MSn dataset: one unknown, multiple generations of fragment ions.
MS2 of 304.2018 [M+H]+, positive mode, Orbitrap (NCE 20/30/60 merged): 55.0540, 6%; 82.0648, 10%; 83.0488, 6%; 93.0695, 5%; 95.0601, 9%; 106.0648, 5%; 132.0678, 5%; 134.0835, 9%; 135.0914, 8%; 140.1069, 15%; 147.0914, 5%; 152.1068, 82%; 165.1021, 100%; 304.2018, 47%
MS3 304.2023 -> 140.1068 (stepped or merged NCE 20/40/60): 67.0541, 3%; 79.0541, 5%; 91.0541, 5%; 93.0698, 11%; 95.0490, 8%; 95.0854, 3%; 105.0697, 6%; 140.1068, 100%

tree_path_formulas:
C17H26N3O2+ -(C9H12N2O)-> C8H14NO+
FORMULA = C17H25N3O2
SMILES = Cn1nccc1C1OCCC1CN1CC2CC3CC2C1C3O
